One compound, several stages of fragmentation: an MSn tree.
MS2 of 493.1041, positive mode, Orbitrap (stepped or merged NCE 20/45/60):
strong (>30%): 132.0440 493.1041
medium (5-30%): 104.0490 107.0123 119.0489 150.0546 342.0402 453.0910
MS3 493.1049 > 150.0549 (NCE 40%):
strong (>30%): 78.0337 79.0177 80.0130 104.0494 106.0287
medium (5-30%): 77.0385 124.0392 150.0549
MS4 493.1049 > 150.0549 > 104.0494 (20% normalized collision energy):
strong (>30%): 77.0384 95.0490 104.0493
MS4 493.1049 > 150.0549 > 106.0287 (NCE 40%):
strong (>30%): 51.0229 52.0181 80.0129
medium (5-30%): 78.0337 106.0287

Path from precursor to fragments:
C23H20F3N2O5S+ -(C15H12F3NO3S)-> C8H8NO2+ -(CH2O2)-> C7H6N+
C23H20F3N2O5S+ -(C15H12F3NO3S)-> C8H8NO2+ -(C2H4O)-> C6H4NO+
Question: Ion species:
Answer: [M+H]+
Question: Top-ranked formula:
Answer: C23H19F3N2O5S
Question: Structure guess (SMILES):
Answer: O=C(Nc1ccc2c(c1)OCCO2)c1ccc(CNS(=O)(=O)c2cccc(C(F)(F)F)c2)cc1
